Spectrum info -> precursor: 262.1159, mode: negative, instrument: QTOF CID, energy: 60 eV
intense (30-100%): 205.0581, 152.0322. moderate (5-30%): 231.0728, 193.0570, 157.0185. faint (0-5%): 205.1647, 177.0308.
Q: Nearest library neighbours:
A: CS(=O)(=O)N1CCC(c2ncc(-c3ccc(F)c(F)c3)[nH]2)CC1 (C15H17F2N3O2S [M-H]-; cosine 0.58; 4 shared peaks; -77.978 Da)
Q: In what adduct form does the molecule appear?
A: [M-H]-
Q: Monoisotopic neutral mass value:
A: 263.1234
Q: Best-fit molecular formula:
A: C14H15F2N3
Q: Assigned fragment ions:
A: 231.0728 C13H9F2N2-, 205.0581 C11H7F2N2-, 193.0570 C10H7F2N2-, 157.0185 C9H2FN2-
Q: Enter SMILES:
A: Fc1ccc(-c2cnc(C3CCNCC3)[nH]2)cc1F
